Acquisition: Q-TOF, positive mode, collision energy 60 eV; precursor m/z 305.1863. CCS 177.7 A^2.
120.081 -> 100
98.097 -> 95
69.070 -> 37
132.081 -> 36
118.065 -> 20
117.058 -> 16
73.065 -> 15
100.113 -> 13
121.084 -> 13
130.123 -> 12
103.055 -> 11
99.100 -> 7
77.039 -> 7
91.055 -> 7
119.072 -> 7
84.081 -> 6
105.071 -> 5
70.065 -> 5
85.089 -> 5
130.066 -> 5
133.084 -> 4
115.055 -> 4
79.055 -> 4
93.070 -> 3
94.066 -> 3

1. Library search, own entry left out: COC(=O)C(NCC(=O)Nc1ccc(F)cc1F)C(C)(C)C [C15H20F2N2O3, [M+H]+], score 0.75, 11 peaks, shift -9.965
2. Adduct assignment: [M+H]+
3. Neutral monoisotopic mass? 304.1787
4. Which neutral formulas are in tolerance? C17H24N2O3 (+1.1 ppm), C12H25ClN6O (+3.9 ppm), C14H28N2O3S (-10.0 ppm); 16 CHNOPSFCl formulas within 10 ppm
5. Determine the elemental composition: C17H24N2O3
6. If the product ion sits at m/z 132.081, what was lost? C8H15NO3
7. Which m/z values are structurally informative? 91.055 = benzyl/tropylium; 77.039 = phenyl
8. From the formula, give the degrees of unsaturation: 7
9. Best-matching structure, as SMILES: COC(=O)C(NCC(=O)N1CCc2ccccc21)C(C)(C)C
10. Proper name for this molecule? methyl 2-{[2-(2,3-dihydro-1H-indol-1-yl)-2-oxoethyl]amino}-3,3-dimethylbutanoate
